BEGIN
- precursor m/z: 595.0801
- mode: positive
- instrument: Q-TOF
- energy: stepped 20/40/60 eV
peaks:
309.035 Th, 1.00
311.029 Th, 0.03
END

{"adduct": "[2M+Na]+", "formula": "C11H14N2O3S2"}
